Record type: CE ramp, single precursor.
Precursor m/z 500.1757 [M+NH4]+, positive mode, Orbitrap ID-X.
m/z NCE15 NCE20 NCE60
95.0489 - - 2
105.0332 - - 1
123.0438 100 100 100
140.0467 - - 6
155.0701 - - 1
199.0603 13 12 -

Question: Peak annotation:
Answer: 199.0603 C9H11O5+; 123.0438 C7H7O2+
Question: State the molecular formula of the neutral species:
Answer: C22H26O12
Question: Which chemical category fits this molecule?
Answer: Phenylpropanoids and polyketides > Tannins > Hydrolyzable tannins
Question: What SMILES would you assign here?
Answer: COc1cc(C(=O)OCc2ccc(OC3OC(CO)C(O)C(O)C3O)c(O)c2)cc(OC)c1O
